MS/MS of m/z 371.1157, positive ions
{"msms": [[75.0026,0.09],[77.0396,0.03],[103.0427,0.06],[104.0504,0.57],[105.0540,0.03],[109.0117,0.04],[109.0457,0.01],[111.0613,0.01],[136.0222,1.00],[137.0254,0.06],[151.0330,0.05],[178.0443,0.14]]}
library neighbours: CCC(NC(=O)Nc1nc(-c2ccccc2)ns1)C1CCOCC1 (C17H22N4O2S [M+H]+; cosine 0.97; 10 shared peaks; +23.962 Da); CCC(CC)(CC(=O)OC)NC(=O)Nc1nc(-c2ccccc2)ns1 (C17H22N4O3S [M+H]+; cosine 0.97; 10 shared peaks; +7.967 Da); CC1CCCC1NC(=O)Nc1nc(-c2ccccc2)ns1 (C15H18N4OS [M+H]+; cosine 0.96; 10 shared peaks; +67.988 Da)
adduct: [M+H]+
formula: C16H17F3N4OS
smiles: O=C(Nc1nc(-c2ccccc2)ns1)NC1CCCC(C(F)(F)F)C1
name: 3-(3-phenyl-1,2,4-thiadiazol-5-yl)-1-[3-(trifluoromethyl)cyclohexyl]urea
instrument: Bruker timsTOF Pro 2
collision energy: 60 eV
ccs: 189.2
